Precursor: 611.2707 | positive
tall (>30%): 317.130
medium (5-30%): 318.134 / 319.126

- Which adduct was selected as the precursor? [2M+Na]+
- Assigned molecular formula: C15H22N2O2S
- Instrument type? Bruker timsTOF Pro 2
- CE: stepped 20/40/60 eV
- CCS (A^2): 239.5
